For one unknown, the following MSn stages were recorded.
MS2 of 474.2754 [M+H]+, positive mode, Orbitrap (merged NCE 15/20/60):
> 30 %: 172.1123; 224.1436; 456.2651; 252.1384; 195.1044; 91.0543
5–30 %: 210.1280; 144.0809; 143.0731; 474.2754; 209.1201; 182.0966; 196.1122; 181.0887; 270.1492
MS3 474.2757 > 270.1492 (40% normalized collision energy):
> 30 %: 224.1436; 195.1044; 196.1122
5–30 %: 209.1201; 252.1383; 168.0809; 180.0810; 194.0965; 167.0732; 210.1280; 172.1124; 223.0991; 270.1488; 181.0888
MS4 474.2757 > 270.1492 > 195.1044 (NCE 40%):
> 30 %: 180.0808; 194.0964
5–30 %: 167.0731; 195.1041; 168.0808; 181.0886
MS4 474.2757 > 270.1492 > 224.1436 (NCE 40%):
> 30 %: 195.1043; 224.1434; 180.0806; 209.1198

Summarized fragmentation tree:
C29H36N3O3+ -(C12H16N2O)-> C17H20NO2+ -(C3H7O2)-> C14H13N+
C29H36N3O3+ -(C12H16N2O)-> C17H20NO2+ -(CH2O2)-> C16H18N+
FORMULA	C29H35N3O3
SMILES	CCc1cccc2c3c([nH]c12)C(CC)(CC(=O)NCC1CC(=O)N(Cc2ccccc2)C1)OCC3
